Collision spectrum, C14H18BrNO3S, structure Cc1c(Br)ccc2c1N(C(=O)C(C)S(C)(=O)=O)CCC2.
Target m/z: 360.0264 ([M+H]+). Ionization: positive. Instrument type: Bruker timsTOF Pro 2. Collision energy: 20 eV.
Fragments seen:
{135.011 = 38; 225.016 = 11; 226.023 = 92; 252.003 = 5; 252.039 = 6; 281.042 = 65; 281.110 = 6; 360.027 = 100}
